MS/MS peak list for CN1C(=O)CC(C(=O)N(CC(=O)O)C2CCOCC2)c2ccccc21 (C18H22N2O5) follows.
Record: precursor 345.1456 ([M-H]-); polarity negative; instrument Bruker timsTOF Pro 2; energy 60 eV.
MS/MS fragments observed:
+++, 30-100%: 130.066, 158.061, 158.082
++, 5-30%: 103.053, 116.050, 128.049, 131.037, 143.037, 144.045, 145.052, 146.061, 147.065, 160.077, 176.072, 186.057
+, 0-5%: 132.082
Ion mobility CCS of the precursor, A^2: 264.6
